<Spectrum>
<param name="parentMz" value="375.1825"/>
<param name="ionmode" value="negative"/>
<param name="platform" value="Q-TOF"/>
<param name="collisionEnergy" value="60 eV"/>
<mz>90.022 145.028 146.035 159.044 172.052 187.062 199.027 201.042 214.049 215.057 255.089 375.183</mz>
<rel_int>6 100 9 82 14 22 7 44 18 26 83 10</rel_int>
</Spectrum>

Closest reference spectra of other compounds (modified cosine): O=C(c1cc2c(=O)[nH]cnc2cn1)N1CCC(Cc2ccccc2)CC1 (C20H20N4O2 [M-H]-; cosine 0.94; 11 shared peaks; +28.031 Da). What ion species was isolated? [M-H]-. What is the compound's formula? C22H24N4O2. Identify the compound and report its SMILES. Cc1ccc(CC2CCN(C(=O)c3cc4c(=O)[nH]cnc4cn3)CC2)cc1C.
